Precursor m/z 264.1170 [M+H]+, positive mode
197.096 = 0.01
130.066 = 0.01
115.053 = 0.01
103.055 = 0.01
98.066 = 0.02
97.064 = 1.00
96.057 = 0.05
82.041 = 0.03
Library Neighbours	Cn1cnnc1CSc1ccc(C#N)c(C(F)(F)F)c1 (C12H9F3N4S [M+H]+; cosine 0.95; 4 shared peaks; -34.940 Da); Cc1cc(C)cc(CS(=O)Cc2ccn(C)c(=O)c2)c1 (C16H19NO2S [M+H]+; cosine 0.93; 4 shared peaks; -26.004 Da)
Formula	C13H17N3OS
Groups	benzene ring
Smiles	CC(C)c1ccc(S(=O)Cc2nncn2C)cc1
Name	4-methyl-3-{[4-(propan-2-yl)benzenesulfinyl]methyl}-4H-1,2,4-triazole
Instrument	Bruker timsTOF Pro 2
Collision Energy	60 eV
Ccs	157.7
